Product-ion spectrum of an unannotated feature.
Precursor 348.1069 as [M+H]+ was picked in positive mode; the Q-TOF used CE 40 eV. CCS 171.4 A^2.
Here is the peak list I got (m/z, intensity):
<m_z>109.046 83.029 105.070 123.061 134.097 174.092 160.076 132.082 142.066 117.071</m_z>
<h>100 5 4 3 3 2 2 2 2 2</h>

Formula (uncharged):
C18H18FNO3S
Give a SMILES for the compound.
O=S(=O)(CC(=O)N1CCc2ccccc2C1)Cc1ccc(F)cc1
